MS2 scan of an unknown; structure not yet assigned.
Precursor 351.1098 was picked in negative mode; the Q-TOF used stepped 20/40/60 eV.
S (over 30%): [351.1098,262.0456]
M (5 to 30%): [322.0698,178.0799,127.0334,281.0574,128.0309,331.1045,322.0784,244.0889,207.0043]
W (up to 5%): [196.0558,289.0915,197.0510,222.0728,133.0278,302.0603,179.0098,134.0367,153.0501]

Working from [M-H]-: M = 351.1098 + 1.0073 = 352.1171 Da.
Of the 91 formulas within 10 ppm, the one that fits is C16H18F2N4OS (+0.4 ppm, RDBE 9).
Assign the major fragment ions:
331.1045 C16H16FN4OS-, loss of hydrogen fluoride (FH)
322.0698 C14H12F2N4OS-, loss of C2H5
262.0456 C12H9FN3OS-, loss of C4H8FN
196.0558 C8H10N3OS-, loss of C8H7F2N
128.0309 C6H4F2N-, loss of C10H13N3OS
127.0334 C5H7N2S-, loss of C11H10F2N2O
Solution: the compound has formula C16H18F2N4OS and SMILES CCNc1nc(C(=O)N2CCN(c3cc(F)ccc3F)CC2)cs1.
